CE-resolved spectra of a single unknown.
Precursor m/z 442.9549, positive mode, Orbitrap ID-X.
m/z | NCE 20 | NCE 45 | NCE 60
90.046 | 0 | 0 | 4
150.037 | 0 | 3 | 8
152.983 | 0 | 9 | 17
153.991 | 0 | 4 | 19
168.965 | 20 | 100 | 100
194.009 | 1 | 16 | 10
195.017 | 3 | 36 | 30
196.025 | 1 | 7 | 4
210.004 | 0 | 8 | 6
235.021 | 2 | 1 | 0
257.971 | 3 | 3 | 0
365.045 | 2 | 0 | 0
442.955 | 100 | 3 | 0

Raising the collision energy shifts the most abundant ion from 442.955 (C16H16BrN2O2S3+) to 168.965 (C7H6Br+).
State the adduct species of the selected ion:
[M+H]+
Note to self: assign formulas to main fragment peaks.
195.017 C9H9NS2+, 194.009 C9H8NS2+, 168.965 C7H6Br+
Deduce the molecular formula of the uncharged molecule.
C16H15BrN2O2S3
Inferred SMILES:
Cc1nc(-c2cc(S(=O)(=O)NCc3ccc(Br)cc3)c(C)s2)cs1
